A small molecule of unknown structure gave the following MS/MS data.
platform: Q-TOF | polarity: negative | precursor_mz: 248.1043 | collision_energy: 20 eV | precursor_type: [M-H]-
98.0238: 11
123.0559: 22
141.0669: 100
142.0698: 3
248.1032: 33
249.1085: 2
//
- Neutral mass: 249.1113
- Proposed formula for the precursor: C12H14N3O3-
- Major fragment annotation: 141.0669 C6H9N2O2-, 123.0559 C6H7N2O-, 98.0238 C4H4NO2-
- Any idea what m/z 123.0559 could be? C6H7N2O-
- Loss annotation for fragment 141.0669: C6H5NO
- Give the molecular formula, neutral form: C12H15N3O3
- Total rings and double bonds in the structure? 7
- What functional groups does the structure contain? amide, lactam, pyridine
- Predicted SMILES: CN1CC(C(=O)NCc2ncccc2O)CC1=O
- Identify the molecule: N-[(3-hydroxypyridin-2-yl)methyl]-1-methyl-5-oxopyrrolidine-3-carboxamide
